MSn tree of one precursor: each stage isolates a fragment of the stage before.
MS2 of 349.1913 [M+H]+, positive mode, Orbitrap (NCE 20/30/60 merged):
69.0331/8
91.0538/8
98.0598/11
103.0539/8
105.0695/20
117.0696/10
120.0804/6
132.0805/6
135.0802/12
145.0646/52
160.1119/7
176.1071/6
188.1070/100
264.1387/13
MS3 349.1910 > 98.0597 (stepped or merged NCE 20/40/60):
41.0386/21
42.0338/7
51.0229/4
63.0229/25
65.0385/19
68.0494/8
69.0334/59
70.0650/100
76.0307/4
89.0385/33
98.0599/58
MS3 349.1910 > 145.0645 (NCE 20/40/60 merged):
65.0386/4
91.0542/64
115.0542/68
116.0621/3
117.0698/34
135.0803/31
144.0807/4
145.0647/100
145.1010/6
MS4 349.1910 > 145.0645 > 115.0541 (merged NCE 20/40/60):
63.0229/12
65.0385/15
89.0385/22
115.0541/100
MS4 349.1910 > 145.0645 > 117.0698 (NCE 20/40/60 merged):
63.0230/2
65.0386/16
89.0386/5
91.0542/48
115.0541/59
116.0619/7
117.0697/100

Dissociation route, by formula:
C22H25N2O2+ -(C17H17NO)-> C5H8NO+
C22H25N2O2+ -(C12H16N2O)-> C10H9O+ -(CH2O)-> C9H7+
C22H25N2O2+ -(C12H16N2O)-> C10H9O+ -(CO)-> C9H9+
formula: C22H24N2O2
smiles: c1ccc2c(c1C(=O)NCc1ccc(CN3CCCC3=O)cc1)CCC2
